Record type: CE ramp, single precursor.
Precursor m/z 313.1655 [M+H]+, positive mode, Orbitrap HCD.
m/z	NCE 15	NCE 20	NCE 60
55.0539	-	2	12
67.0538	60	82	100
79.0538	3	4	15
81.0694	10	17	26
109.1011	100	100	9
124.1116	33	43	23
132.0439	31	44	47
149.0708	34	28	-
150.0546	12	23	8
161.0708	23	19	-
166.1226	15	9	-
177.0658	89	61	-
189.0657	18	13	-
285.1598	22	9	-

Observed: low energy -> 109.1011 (C8H13+) base peak; high energy -> 67.0538 (C5H7+) base peak.
Formula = C17H20N4O2
Smiles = O=C(Cn1nnc2ccccc2c1=O)NCCC1=CCCCC1
